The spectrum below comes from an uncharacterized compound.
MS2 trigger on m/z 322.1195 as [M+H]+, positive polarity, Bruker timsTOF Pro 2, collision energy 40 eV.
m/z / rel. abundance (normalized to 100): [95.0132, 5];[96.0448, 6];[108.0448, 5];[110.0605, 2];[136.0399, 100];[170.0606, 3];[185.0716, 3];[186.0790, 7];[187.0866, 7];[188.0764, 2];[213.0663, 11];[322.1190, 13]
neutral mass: 321.1113
precursor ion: C18H16N3O3+
fragments: 213.0663 C12H9N2O2+, 187.0866 C11H11N2O+, 186.0790 C11H10N2O+, 136.0399 C7H6NO2+, 96.0448 C5H6NO+
formula: C18H15N3O3
rdbe: 13
groups: amide; benzene ring; pyridine
smiles: Cn1cc(C(=O)Nc2cccc(Oc3ccncc3)c2)ccc1=O
